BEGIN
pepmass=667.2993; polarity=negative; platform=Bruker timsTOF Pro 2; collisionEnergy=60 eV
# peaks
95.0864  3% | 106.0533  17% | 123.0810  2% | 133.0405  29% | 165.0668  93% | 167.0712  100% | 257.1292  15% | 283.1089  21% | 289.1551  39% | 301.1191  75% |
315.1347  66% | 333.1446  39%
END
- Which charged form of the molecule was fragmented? [2M-H]-
- Molecular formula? C17H22N2O5
- Annotation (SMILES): c1(NC(=O)OC)ccc(NC(=O)CC2(C(=O)O)CCCCC2)cc1
